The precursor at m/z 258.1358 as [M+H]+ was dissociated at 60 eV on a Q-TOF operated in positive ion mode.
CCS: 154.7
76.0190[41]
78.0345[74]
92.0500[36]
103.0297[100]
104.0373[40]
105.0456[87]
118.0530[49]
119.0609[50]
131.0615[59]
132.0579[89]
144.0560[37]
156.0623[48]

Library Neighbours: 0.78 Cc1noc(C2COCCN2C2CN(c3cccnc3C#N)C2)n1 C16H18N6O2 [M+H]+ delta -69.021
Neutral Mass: 257.1277
Formula: C13H15N5O
Smiles: C(#N)c1ccncc1N1CCN2C(=O)N(C)CC2C1
